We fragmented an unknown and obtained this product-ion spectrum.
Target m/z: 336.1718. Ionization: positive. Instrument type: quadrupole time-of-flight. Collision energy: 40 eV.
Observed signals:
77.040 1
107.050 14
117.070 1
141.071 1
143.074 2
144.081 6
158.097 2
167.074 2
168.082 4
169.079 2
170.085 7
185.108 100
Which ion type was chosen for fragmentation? [M+H]+. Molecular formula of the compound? C20H21N3O2. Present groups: amide; phenol; benzene ring; pyrazole. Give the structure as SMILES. Cc1cc(C)n(-c2ccccc2CNC(=O)Cc2ccccc2O)n1.
